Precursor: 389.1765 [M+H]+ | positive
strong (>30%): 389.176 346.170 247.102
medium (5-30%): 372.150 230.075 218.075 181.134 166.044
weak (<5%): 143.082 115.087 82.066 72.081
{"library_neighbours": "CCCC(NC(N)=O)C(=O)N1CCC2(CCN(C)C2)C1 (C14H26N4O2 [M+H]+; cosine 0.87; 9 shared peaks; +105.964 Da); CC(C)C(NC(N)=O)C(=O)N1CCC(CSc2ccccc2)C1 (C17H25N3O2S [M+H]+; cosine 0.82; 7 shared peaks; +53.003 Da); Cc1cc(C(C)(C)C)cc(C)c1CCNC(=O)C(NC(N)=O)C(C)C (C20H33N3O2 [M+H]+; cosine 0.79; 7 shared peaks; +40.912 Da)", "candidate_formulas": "C15H25FN6O3S (-0.2 ppm), C19H26F2O6 (-1.3 ppm), C18H24N6O2S (+2.8 ppm), C20H24F4O3 (+7.9 ppm); 102 CHNOPSFCl formulas within 10 ppm", "formula": "C18H24N6O2S", "neutral_losses": "H3N (ammonia) to 372.150, CHNO (isocyanic acid) to 346.170", "smiles": "CCCC(NC(N)=O)C(=O)N1CC2C(C1)C2Nc1ncnc2scc(C)c12", "instrument": "Bruker timsTOF Pro 2", "collision_energy": "20 eV", "ccs": "194.0"}
